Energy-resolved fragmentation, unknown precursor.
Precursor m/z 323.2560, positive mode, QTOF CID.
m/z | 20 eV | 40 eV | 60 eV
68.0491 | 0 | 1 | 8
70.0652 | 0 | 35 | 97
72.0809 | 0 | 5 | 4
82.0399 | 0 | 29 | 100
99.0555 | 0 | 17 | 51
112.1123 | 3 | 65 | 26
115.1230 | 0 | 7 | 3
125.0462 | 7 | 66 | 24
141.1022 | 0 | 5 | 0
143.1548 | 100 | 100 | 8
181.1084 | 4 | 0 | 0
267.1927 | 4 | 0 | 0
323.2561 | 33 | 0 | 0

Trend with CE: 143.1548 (C8H19N2+) dominant early, 82.0399 (C3H4N3+) dominant late.
1. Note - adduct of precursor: [M+H]+
2. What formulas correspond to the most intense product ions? 143.1548 C8H19N2+, 125.0462 C4H5N4O+, 112.1123 C7H14N+, 99.0555 C4H7N2O+, 82.0399 C3H4N3+, 70.0652 C4H8N+
3. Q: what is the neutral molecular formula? C16H30N6O
4. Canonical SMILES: n1cnn(C(C)(C)C)c1CNC(=O)N(C)C1CCN(C(C)C)C1
